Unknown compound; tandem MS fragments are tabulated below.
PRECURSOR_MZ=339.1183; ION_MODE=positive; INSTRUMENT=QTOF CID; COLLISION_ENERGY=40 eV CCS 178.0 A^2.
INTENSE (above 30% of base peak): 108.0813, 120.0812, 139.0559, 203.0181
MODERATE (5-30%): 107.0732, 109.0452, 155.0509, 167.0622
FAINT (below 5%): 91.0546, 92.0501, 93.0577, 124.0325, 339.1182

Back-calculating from [M+H]+, 339.1183 - 1.0073 yields a neutral mass of 338.1110 Da.
For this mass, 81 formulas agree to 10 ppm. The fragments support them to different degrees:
C16H17ClF2N4 +0.1 ppm, 100%
C11H14F4N6O2 -1.2 ppm, 100%
C14H13F3N6O +2.2 ppm, 100%
C16H19FN2O3S +2.9 ppm, 100%
Tied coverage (C16H19FN2O3S / C16H17ClF2N4). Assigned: C16H19FN2O3S | +2.9 ppm | RDBE 8
Assign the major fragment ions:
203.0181 C8H8FO3S+, loss of C8H12N2
139.0559 C8H8FO+, loss of C8H12N2O2S
124.0325 C7H5FO+, loss of C9H15N2O2S
120.0812 C8H10N+, loss of C8H10FNO3S
109.0452 C7H6F+, loss of C9H14N2O3S; fluorobenzyl
108.0813 C7H10N+, loss of C9H10FNO3S
107.0732 C7H9N+, loss of C9H11FNO3S
91.0546 C7H7+, loss of C9H13FN2O3S
The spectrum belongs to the C16H19FN2O3S compound COc1ccc(S(=O)(=O)NCCc2ccncc2C)c(C)c1F.
